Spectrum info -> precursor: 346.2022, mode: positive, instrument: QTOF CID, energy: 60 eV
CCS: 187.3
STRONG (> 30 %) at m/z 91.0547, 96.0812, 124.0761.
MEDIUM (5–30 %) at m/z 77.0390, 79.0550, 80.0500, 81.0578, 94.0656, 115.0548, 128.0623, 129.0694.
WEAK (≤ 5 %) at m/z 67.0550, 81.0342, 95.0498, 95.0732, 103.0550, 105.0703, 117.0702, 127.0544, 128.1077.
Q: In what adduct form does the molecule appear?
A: [M+H]+
Q: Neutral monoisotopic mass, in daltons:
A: 345.1940
Q: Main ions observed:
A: 129.0694 C10H9+, 128.0623 C10H8+, 124.0761 C7H10NO+, 115.0548 C9H7+, 96.0812 C6H10N+, 94.0656 C6H8N+, 91.0547 C7H7+, 81.0578 C5H7N+
Q: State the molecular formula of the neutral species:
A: C20H27NO4
Q: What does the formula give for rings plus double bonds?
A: 8
Q: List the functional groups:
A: carboxylic acid, amide, methoxy, benzene ring, piperidine
Q: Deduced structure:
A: COCC1(C(=O)O)CCCN(C(=O)CC2CC(c3ccccc3)C2)C1
